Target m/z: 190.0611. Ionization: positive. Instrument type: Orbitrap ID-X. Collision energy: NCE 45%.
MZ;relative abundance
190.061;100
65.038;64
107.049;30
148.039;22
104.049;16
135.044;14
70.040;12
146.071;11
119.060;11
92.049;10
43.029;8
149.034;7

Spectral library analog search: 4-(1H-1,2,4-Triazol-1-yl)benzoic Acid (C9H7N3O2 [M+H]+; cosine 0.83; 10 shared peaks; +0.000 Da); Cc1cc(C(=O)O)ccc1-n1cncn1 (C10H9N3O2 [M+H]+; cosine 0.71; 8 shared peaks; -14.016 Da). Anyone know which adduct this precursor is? [M+H]+. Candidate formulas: C9H7N3O2 (0.0 ppm), C6H11ClF3N (+3.2 ppm), C4H10F3N3S (-4.9 ppm). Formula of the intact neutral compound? C9H7N3O2. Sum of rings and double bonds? 8. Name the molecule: 4-(4H-1,2,4-triazol-4-yl)benzoic acid. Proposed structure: O=C(O)c1ccc(-n2cnnc2)cc1.
